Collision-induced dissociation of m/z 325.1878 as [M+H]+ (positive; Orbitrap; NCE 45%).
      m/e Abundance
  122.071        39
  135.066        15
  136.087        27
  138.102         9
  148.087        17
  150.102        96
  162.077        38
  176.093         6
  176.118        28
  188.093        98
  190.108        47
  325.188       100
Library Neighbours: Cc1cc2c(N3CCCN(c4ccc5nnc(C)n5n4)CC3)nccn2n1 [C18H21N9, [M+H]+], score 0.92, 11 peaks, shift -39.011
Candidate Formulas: C16H20N8 (-1.8 ppm), C13H29N2O5P (-2.7 ppm), C13H26F2N4OS (+3.0 ppm), C14H29ClN2O4 (-3.3 ppm), C13H29FN4S2 (-3.8 ppm); 11 CHNOPSFCl formulas within 5 ppm
Formula: C16H20N8
Fragments: 190.108 C9H12N5+; 188.093 C9H10N5+; 162.077 C7H8N5+; 150.102 C8H12N3+; 122.071 C6H8N3+
Smiles: Cc1ccnc(N2CCCN(c3ccc4nnc(C)n4n3)CC2)n1
